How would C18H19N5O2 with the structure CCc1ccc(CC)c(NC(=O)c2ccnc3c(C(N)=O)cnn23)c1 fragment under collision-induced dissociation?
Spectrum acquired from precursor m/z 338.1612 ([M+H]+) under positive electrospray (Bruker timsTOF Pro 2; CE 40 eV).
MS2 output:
Big peaks (> 30 %)	146.0359
Mid-size peaks (5–30 %)	118.0410 321.1343
Small peaks (≤ 5 %)	147.0307
